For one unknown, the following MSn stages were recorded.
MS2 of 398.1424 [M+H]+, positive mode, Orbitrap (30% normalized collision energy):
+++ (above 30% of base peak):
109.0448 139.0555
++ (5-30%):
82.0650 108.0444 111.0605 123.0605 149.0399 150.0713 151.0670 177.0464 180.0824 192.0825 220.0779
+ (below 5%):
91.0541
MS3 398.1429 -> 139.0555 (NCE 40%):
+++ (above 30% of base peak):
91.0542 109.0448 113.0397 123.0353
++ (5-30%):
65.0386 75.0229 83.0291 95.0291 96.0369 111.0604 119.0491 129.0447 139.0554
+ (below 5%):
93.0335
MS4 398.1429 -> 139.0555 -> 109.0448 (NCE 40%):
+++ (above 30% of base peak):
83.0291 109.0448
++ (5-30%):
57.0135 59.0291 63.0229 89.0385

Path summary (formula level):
C20H18F2N5O2+ -(C12H10FN5O)-> C8H8FO+ -(CH2O)-> C7H6F+
From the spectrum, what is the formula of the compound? C20H17F2N5O2
Candidate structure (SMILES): n1(CCOc2ccc(F)cc2)nnc(-c2nc(Cc3cccc(F)c3)no2)c1C
